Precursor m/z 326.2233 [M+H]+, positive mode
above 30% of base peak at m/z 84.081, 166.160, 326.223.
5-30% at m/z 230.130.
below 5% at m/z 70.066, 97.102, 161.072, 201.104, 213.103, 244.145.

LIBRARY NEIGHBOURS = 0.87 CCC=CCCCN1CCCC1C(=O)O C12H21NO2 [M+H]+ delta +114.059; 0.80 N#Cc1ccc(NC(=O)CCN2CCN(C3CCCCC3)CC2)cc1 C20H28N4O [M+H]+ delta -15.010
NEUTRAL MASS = 325.2154
FORMULA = C20H27N3O
GROUPS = tertiary amine, benzene ring, pyrimidine
SMILES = Cn1c(CN(CC2CCCCC2)C2CC2)nc2ccccc2c1=O
INSTRUMENT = Bruker timsTOF Pro 2
COLLISION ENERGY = 20/40/60 eV combined
CCS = 181.1
